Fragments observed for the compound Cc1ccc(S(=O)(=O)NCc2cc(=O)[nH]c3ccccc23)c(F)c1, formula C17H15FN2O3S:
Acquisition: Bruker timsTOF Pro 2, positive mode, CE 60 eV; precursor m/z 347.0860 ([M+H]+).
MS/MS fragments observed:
128.0497, int 1.00
155.0608, int 0.80
173.0715, int 0.58
130.0651, int 0.31
118.0656, int 0.25
172.0638, int 0.20
146.0617, int 0.17
109.0453, int 0.16
145.0763, int 0.15
154.0532, int 0.10
145.0528, int 0.10
117.0577, int 0.10
101.0387, int 0.10
91.0541, int 0.07
83.0293, int 0.05
77.0388, int 0.05
125.0411, int 0.04
127.0423, int 0.04
131.0603, int 0.03
103.0546, int 0.03
CCS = 181.9
